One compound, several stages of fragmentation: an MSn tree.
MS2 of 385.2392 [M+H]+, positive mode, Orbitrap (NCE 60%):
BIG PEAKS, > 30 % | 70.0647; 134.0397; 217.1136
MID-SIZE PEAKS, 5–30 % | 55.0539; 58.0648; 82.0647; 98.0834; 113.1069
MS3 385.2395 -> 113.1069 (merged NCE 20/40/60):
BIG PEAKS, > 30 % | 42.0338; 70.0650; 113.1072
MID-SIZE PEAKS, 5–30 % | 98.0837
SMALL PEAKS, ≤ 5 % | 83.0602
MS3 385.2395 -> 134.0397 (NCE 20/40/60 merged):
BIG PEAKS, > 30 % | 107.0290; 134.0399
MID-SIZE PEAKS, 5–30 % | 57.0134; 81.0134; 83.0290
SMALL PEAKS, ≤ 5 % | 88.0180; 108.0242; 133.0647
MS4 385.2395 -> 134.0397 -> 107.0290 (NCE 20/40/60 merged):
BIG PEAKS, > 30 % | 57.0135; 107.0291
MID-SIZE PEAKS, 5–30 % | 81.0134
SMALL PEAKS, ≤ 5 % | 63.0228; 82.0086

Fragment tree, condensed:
C22H30FN4O+ -(C16H17FN2O)-> C6H13N2+
C22H30FN4O+ -(C14H25N3O)-> C8H5FN+ -(CHN)-> C7H4F+
Question: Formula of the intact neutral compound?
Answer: C22H29FN4O
Question: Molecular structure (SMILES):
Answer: CN1CCN(CC#CCOC2CCN(Cc3ccc(C#N)cc3F)CC2)CC1
